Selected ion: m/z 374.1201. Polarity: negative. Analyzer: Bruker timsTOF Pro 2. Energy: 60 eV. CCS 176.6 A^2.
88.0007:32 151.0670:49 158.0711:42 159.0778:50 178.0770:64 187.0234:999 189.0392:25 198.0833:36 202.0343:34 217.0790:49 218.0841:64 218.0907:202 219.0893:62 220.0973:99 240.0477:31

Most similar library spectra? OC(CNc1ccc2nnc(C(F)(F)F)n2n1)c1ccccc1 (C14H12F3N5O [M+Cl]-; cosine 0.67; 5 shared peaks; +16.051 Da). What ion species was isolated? [M+HCOO]-. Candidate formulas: C12H25FNO4PS (-2.1 ppm), C12H14F3N7O (+2.1 ppm), C13H23Cl2F2N3 (-5.5 ppm), C11H24FN3O3S2 (-7.3 ppm); 52 CHNOPSFCl formulas within 10 ppm. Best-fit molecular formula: C12H14F3N7O. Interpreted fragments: 218.0841 C10H9FN5-, 202.0343 C6H3F3N5-, 187.0234 C6H2F3N4-. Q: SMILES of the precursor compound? NC(=O)N1CCCN(c2ccc3nnc(C(F)(F)F)n3n2)CC1.
